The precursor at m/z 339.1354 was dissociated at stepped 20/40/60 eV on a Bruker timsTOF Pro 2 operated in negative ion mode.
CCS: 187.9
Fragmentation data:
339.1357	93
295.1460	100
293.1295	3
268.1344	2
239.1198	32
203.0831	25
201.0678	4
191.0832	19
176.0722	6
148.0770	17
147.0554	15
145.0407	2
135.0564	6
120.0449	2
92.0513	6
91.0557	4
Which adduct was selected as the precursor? [M-H]-
Parent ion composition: C19H19N2O4-
m/z 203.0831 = C11H11N2O2-
Formula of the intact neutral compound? C19H20N2O4
How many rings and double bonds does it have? 11
What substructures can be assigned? carboxylic acid, amide, benzene ring
Give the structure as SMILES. O=C(NC(Cc1ccccc1)C(=O)O)c1cccc(NC(=O)CC)c1
Name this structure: 3-phenyl-2-[(3-propanamidophenyl)formamido]propanoic acid
